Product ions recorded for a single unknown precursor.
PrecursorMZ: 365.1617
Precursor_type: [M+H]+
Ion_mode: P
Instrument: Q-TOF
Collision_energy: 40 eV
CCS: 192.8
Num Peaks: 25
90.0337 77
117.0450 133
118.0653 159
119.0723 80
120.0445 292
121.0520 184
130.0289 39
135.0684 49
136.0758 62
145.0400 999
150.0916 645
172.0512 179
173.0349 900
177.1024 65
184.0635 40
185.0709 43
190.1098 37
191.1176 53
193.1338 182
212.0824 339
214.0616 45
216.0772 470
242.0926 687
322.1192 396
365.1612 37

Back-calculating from [M+H]+, 365.1617 - 1.0073 yields a neutral mass of 364.1544 Da.
The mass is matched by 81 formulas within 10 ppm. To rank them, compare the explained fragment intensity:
C20H20N4O3 +2.4 ppm, 94%
C17H21FN4O4 -0.7 ppm, 91%
C10H18F2N10O3 +3.5 ppm, 64%
C13H20N10OS +0.5 ppm, 61%
The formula C20H20N4O3 best accounts for the observed fragments, at +2.4 ppm and RDBE 13.
Assigned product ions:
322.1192 C18H16N3O3+, loss of C2H5N
242.0926 C13H12N3O2+, loss of C7H9NO
216.0772 C11H10N3O2+, loss of C9H11NO
212.0824 C12H10N3O+, loss of C8H11NO2
173.0349 C9H5N2O2+, loss of C11H16N2O
150.0916 C9H12NO+, loss of C11H9N3O2
145.0400 C8H5N2O+, loss of C12H16N2O2
Q: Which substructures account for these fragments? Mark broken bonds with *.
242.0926 *CCN(CC*)C(=O)c1n[nH]c(=O)c2ccccc12
173.0349 *C(=O)c1n[nH]c(=O)c2ccccc12
145.0400 *c1n[nH]c(=O)c2ccccc12
With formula C20H20N4O3, the structure that explains the spectrum is COc1ccccc1N1CCN(C(=O)c2n[nH]c(=O)c3ccccc23)CC1.
